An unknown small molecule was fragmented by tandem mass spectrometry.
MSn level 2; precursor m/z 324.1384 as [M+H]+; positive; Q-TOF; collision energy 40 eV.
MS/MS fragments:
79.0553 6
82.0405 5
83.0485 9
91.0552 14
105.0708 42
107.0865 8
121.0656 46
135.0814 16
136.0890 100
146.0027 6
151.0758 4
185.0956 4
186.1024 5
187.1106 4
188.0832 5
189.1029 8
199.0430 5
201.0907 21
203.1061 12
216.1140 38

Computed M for [M+H]+: 324.1384 - 1.0073 = 323.1311
42 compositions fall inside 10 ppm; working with C15H21N3O3S (+2.4 ppm; RDBE 7).
With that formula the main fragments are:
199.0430 C9H11O3S+, loss of C6H11N3
146.0027 C3H4N3O2S+, loss of C12H18O
135.0814 C9H11O+, loss of C6H11N3O2S
121.0656 C8H9O+, loss of C7H13N3O2S
107.0865 C8H11+, loss of C7H11N3O3S
105.0708 C8H9+, loss of C7H13N3O3S
91.0552 C7H7+, loss of C8H15N3O3S
Cleaved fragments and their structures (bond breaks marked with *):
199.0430 *S(=O)(=O)c1ccc(OC)c(C)c1C
146.0027 *n1nccc1NS(*)(=O)=O
135.0814 *c1ccc(OC)c(C)c1C
107.0865 *c1ccc(*)c(C)c1C
Confirmed: COc1ccc(S(=O)(=O)Nc2ccnn2C(C)C)c(C)c1C (C15H21N3O3S).
